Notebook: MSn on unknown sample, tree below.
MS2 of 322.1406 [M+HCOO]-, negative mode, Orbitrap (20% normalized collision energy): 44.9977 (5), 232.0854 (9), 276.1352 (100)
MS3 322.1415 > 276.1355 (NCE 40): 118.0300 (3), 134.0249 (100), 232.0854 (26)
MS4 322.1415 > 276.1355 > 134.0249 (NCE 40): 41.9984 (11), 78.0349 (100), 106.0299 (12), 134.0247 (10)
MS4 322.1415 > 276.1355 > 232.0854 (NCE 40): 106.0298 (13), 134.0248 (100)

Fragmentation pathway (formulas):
C15H20N3O5- -(CH2O2)-> C14H18N3O3- -(C7H14N2O)-> C7H4NO2-
C15H20N3O5- -(CH2O2)-> C14H18N3O3- -(C2H6N)-> C12H12N2O3-
Which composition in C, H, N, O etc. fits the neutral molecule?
C14H19N3O3
In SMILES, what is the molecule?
NCCOc1ccc(NC(=O)C2CCC(=O)NC2)cc1
